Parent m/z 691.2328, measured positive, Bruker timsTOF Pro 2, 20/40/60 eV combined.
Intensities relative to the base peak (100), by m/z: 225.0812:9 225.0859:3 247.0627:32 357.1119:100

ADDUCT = [2M+Na]+
NEUTRAL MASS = 334.1212
PRECURSOR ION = C28H36N12NaO4S2+
FRAGMENTS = 247.0627 C9H12N4NaOS+, 225.0812 C9H13N4OS+
FORMULA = C14H18N6O2S
RDBE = 9
GROUPS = amide; tertiary amine; pyrrolidine
NAME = 2-[2-(5-cyclopropyl-1,2,4-oxadiazol-3-yl)pyrrolidin-1-yl]-N-(5-methyl-1,3,4-thiadiazol-2-yl)acetamide
SMILES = Cc1nnc(NC(=O)CN2CCCC2c2noc(C3CC3)n2)s1
